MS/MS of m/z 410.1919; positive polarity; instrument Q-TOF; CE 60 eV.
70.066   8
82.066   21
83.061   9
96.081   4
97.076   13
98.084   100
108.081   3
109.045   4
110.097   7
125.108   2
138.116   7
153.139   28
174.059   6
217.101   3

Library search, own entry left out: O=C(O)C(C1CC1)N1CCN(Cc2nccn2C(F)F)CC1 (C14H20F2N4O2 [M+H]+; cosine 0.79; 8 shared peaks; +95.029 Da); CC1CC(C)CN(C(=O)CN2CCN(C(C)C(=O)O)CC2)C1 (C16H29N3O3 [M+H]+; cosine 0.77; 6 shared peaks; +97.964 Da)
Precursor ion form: [M+H]+
Formulas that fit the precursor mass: C20H28FN3O3S (+2.6 ppm), C14H30F3N3O5S (-2.9 ppm), C16H27N9S2 (+3.8 ppm), C13H25F2N9O2S (+6.4 ppm); 104 CHNOPSFCl formulas within 10 ppm
Give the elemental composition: C20H28FN3O3S
Q: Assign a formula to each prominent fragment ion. 153.139 C9H17N2+; 98.084 C5H10N2+; 97.076 C5H9N2+; 83.061 C4H7N2+; 82.066 C5H8N+
Functional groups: amide; sulfone; tertiary amine; benzene ring; piperazine; aryl fluoride
Annotation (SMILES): O=C(CN1CCN(C2CCS(=O)(=O)C2)CC1)N(Cc1ccccc1F)C1CC1
